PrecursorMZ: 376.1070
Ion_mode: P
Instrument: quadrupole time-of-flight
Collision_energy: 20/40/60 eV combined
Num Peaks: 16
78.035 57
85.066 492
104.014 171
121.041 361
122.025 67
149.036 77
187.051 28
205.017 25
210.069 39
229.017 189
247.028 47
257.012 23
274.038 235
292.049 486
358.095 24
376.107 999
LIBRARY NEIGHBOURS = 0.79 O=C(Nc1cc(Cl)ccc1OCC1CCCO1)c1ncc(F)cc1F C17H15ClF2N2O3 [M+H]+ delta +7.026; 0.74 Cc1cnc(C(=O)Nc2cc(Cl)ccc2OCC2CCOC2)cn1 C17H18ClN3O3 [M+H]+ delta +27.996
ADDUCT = [M+H]+
NEUTRAL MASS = 375.0986
FORMULA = C18H18ClN3O4
PRECURSOR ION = C18H19ClN3O4+
GROUPS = amide, benzene ring, pyridine, aryl chloride
SMILES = NC(=O)c1cccc(C(=O)Nc2cc(Cl)ccc2OCC2CCCO2)n1
